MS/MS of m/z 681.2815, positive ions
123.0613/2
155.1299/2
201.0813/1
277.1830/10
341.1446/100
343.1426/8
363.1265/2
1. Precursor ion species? [2M+H]+
2. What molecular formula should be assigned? C15H21FN4O2S
3. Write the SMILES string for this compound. c1(C(C)C)nnc(CNS(=O)(=O)Cc2ccc(C)c(F)c2)n1C
4. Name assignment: 1-(3-fluoro-4-methylphenyl)-N-{[4-methyl-5-(propan-2-yl)-4H-1,2,4-triazol-3-yl]methyl}methanesulfonamide
5. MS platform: Bruker timsTOF Pro 2
6. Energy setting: 40 eV
7. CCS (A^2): 251.0
